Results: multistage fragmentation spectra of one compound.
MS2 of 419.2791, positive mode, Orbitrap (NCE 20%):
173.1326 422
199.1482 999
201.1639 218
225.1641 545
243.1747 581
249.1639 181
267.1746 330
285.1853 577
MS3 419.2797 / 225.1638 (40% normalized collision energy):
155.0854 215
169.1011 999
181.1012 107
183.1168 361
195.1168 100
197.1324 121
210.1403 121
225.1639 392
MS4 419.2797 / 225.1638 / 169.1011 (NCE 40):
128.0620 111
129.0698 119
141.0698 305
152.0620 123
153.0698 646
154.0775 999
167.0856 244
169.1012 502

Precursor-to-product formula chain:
C25H39O5+, minus C8H18O5 gives C17H21+, minus C4H8 gives C13H13+
Which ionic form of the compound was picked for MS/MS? [M+H]+
Deduce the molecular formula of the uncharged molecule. C25H38O5
Classification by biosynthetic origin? Polyketides > Cyclic polyketides > Monacolins and Monacolin derivatives
Structure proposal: CCC(C)(C)C(=O)OC1CC(C)C=C2C=CC(C)C(CCC3CC(O)CC(=O)O3)C21
Name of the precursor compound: simvastatin
Occurrence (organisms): Neosartorya udagawae, Aspergillus udagawae
